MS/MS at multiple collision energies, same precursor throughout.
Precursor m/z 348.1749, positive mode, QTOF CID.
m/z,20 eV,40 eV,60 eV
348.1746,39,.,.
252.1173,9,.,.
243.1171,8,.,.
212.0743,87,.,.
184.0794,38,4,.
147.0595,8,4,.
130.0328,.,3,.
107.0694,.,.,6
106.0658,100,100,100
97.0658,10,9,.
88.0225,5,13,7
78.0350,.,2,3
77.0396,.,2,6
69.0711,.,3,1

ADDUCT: [M+H]+
FORMULA: C18H25N3O2S
SMILES: c1cnccc1CCN(C)C(=O)C1CSCN1C(=O)C1CCCC1
NAME: 3-cyclopentanecarbonyl-N-methyl-N-[2-(pyridin-4-yl)ethyl]-1,3-thiazolidine-4-carboxamide
